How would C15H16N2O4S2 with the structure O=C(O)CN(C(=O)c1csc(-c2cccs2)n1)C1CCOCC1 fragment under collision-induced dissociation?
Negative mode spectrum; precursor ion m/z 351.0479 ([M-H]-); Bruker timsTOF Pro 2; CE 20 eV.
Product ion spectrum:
198.0593 16
221.9928 2 C9H6N2OS2-
307.0578 100 C14H15N2O2S2-
333.0365 6 C15H13N2O3S2-
351.0474 61 C15H15N2O4S2-
CCS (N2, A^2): 188.3
